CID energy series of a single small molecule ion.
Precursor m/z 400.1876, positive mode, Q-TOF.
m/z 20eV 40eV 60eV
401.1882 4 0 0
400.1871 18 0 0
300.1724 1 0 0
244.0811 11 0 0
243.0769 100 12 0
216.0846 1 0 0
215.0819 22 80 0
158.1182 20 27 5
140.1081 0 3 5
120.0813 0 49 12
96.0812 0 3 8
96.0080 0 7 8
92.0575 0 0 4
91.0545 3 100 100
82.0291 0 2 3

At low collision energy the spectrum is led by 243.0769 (C13H11N2O3+); at high energy, 91.0545 (C7H7+) takes over.
1. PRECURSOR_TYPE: [M+H]+
2. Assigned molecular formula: C21H25N3O5
3. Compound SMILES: c1(=O)n(Cc2ccccc2)ccc(=O)n1CC(=O)N1CCCC(CCC(=O)O)C1
